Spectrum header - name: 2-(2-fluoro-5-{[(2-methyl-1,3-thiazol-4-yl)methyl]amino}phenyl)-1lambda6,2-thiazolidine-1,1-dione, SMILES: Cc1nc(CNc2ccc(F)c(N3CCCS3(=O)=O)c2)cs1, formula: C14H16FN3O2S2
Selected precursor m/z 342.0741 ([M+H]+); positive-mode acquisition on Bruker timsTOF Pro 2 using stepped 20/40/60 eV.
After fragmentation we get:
ABUNDANT, over 30%:
342.0749,112.0221,70.9953
LESS ABUNDANT, 5 to 30%:
250.0817,114.0182
LOW ABUNDANCE, up to 5%:
209.0550,175.0675,151.0676
Collision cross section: 166.7
